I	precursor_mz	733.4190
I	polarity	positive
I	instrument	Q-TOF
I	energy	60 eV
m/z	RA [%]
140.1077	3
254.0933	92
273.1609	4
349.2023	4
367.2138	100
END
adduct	[2M+H]+
neutral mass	366.2056
formula	C21H26N4O2
fragments	367.2138 C21H27N4O2+; 273.1609 C16H21N2O2+; 254.0933 C14H12N3O2+
groups	amide; benzene ring; piperidine; pyrimidine
smiles	Cc1nccc(C(=O)Nc2cc(C(=O)N3CC(C)CC(C)C3)ccc2C)n1
